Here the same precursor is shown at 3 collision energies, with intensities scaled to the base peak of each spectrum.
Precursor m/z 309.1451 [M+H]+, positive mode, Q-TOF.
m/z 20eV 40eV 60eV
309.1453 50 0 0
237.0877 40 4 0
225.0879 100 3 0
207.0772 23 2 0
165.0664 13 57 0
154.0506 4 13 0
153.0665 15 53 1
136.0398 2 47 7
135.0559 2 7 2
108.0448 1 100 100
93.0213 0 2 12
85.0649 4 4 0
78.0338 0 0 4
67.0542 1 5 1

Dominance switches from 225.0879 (C10H13N2O4+) to 108.0448 (C6H6NO+) across the collision energy range.
Write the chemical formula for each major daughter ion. 237.0877 C11H13N2O4+; 225.0879 C10H13N2O4+; 207.0772 C10H11N2O3+; 165.0664 C8H9N2O2+; 154.0506 C7H8NO3+; 153.0665 C7H9N2O2+; 136.0398 C7H6NO2+; 108.0448 C6H6NO+. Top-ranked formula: C15H20N2O5. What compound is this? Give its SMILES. COc1ccnc(C(=O)N(CCC(=O)O)C2CCOCC2)c1. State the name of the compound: 3-[1-(4-methoxypyridin-2-yl)-N-(oxan-4-yl)formamido]propanoic acid.
